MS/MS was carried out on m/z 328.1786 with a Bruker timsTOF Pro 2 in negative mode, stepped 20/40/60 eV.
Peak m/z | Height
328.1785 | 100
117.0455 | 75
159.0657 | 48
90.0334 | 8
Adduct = [M-H]-
Neutral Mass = 329.1852
Candidate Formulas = C17H23N5O2 (+2.1 ppm), C12H23F4N5O (+6.1 ppm), C16H27NO6 (+6.2 ppm); 26 CHNOPSFCl formulas within 10 ppm
Formula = C17H23N5O2
Smiles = C(=O)(NCC(=O)Nc1ccc(-n2cncn2)cc1)C(C)C(C)(C)C
